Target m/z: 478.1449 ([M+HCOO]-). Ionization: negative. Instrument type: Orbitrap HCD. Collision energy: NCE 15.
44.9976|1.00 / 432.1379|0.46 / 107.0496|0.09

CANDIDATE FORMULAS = C13H28FN5O6S2 (+0.4 ppm), C24H23N3O3S (+1.6 ppm), C15H24ClN7O6 (-2.2 ppm); 99 CHNOPSFCl formulas within 5 ppm
FORMULA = C24H23N3O3S
NEUTRAL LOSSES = CH2O2 (formic acid from the adduct) to 432.1379
SMILES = CCN1C(=O)c2cccnc2Sc2cc(CNC(=O)COc3cccc(C)c3)ccc21
NAME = N-[(6-ETHYL-5-OXO-5,6-DIHYDROPYRIDO[2,3-B][1,5]BENZOTHIAZEPIN-9-YL)METHYL]-2-(3-METHYLPHENOXY)ACETAMIDE
